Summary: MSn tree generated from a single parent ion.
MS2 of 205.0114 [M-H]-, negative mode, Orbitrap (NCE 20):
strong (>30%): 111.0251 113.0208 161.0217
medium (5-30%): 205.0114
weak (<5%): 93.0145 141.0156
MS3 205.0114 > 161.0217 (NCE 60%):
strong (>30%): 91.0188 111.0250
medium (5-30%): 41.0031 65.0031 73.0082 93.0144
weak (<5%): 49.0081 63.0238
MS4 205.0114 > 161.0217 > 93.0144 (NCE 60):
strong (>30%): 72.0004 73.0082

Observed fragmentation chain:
C8H4F3O3- -(CO2)-> C7H4F3O- -(CH2F2O)-> C6H2F-
Formula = C8H5F3O3
Smiles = O=C(O)c1cc(F)cc(OC(F)F)c1
Name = 3-(difluoromethoxy)-5-fluorobenzoic acid
